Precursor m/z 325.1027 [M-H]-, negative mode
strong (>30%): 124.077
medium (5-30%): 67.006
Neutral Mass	326.1100
Formula	C15H19FN2O3S
Smiles	o1c(C(C)(C)C)cnc1CNS(=O)(=O)c1ccc(F)c(C)c1
Instrument	Bruker timsTOF Pro 2
Collision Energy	40 eV
Ccs	176.2
